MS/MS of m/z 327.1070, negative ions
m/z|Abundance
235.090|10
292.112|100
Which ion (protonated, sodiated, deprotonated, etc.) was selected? [M-H]-
Neutral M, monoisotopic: 328.1136
Formulas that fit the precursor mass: C19H18ClFN2 (+0.1 ppm), C12H26ClN2O2PS (+0.5 ppm), C17H14F2N4O (+2.2 ppm), C10H22FN4O3PS (+2.6 ppm), C17H17FN4S (-4.6 ppm); 60 CHNOPSFCl formulas within 10 ppm
State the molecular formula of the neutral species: C17H14F2N4O
Precursor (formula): C17H13F2N4O-
Main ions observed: 292.112 C17H13FN4-
Annotated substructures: amide; benzene ring; aryl fluoride
What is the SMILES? c1c(NC(=O)Cc2cc(F)ccc2F)cccc1-c1n[nH]c(C)n1
Any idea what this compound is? 2-(2,5-difluorophenyl)-N-[3-(5-methyl-1H-1,2,4-triazol-3-yl)phenyl]acetamide
Which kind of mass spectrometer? Bruker timsTOF Pro 2
Which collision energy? 20 eV
CCS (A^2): 187.8
